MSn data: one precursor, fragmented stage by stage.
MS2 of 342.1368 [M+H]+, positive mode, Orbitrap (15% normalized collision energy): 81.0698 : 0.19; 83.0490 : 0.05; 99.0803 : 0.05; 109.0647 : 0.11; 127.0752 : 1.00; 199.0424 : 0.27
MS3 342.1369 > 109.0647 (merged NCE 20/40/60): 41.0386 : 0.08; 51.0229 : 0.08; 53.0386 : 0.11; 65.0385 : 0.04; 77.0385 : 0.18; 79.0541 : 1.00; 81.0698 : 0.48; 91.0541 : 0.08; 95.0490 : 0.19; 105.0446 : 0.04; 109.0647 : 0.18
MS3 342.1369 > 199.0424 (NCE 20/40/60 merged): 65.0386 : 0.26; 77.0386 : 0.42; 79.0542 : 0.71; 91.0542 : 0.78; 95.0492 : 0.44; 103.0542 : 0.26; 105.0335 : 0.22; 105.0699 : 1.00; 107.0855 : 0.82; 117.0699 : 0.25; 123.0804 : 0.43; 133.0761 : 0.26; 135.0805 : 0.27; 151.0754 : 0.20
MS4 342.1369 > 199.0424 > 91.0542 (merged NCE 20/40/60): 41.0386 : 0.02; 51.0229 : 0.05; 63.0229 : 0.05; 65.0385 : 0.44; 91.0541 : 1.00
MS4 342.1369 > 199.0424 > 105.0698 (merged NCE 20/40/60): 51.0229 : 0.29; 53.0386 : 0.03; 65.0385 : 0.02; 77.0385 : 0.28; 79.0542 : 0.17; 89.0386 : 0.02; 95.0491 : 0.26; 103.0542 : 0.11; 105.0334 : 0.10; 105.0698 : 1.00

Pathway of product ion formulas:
C16H24NO5S+ -(C9H15NO4S)-> C7H9O+
C16H24NO5S+ -(C7H13NO2)-> C9H11O3S+ -(C2H4O3S)-> C7H7+
C16H24NO5S+ -(C7H13NO2)-> C9H11O3S+ -(CH2O3S)-> C8H9+
Q: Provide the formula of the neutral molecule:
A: C16H23NO5S
Q: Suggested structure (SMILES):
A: O1CCCC(C(=O)NS(=O)(=O)c2ccc(OC)c(C)c2C)CC1
